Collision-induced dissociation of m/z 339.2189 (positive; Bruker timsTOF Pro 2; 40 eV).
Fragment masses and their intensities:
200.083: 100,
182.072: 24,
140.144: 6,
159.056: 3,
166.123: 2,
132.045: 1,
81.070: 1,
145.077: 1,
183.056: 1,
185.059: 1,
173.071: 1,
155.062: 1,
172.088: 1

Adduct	[M+H]+
Neutral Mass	338.2107
Formula	C20H26N4O
Rdbe	10
Smiles	n1(C)cc(NC(=O)N2CCC3(CCCCC3)C2)c(-c2ccccc2)n1
Name	N-(1-methyl-3-phenyl-1H-pyrazol-4-yl)-2-azaspiro[4.5]decane-2-carboxamide
